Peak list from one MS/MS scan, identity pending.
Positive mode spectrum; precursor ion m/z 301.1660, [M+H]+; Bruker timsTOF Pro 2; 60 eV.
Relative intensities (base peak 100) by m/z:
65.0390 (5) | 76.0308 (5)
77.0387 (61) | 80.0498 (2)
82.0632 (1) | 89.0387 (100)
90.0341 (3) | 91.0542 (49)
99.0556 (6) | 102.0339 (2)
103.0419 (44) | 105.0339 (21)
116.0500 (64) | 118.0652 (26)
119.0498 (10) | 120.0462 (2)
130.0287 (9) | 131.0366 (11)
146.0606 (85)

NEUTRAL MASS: 300.1586
PRECURSOR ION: C16H21N4O2+
FRAGMENTS: 146.0606 C9H8NO+; 116.0500 C8H6N+; 89.0387 C7H5+
DIAGNOSTIC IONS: 91.0542 = benzyl/tropylium; 77.0387 = phenyl
FORMULA: C16H20N4O2
RDBE: 9
GROUPS: methoxy, tertiary amine, nitrile, urea, benzene ring, piperidine
SMILES: COc1cc(CN2CCC3C(C2)NC(=O)N3C)ccc1C#N
